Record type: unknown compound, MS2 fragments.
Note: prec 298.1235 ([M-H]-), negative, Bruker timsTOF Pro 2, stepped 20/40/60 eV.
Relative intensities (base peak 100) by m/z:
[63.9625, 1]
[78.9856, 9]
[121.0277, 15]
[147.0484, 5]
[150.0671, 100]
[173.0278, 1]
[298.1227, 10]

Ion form [M-H]-; neutral M computed as 298.1235 + 1.0073 = 299.1308.
Entry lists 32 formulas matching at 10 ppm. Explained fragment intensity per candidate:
C13H21N3O3S +1.4 ppm, 100%
C15H19F2NO3 -8.4 ppm, 98%
C13H18FN3O4 +8.8 ppm, 98%
No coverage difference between C13H21N3O3S and C15H19F2NO3 was observed; formula = C13H21N3O3S (+1.4 ppm, RDBE 5).
Interpretation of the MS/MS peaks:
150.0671 C7H8N3O-, loss of C6H12O2S
147.0484 C6H11O2S-, loss of C7H9N3O
78.9856 CH3O2S-, loss of C12H17N3O
Fragmentation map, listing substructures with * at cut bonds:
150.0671 *C(=O)Nc1cc(CCC)[nH]n1
147.0484 *CS(=O)(=O)C1CCCC1
78.9856 *CS(*)(=O)=O
Structure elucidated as CCCc1cc(NC(=O)CS(=O)(=O)C2CCCC2)n[nH]1; its formula is C13H21N3O3S.
